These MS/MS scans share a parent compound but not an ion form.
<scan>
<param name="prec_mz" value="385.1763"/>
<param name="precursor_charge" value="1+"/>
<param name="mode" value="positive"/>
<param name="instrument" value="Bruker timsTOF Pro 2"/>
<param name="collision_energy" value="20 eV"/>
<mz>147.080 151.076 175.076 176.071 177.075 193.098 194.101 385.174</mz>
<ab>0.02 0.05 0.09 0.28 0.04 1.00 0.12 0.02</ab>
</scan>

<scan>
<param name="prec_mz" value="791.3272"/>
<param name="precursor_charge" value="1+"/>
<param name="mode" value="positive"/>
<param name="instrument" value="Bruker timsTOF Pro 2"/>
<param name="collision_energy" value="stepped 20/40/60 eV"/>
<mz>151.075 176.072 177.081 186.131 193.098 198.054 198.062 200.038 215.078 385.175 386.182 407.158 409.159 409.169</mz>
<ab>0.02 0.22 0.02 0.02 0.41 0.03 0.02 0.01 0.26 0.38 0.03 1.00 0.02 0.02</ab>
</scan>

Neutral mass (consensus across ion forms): 384.1690 from 385.1763 as [M+H]+, 384.1690 from 791.3272 as [2M+Na]+
Formula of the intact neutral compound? C21H24N2O5
Peak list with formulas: from the [2M+Na]+ precursor, 407.158 C21H24N2NaO5+, 198.054 C10H9NNaO2+, 193.098 C10H13N2O2+, 176.072 C10H10NO2+
What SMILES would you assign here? COc1cccc(C(C)(CC(=O)O)NC(=O)c2cc3c([nH]c2=O)CCCC3)c1
